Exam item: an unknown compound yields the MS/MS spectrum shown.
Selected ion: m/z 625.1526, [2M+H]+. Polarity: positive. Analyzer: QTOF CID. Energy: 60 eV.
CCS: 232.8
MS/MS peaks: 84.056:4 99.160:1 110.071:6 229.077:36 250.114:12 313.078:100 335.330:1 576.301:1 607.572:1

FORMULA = C12H16N4O2S2
SMILES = Cn1cnnc1C1CCN(S(=O)(=O)c2cccs2)CC1
NAME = 4-(4-methyl-4H-1,2,4-triazol-3-yl)-1-(thiophene-2-sulfonyl)piperidine
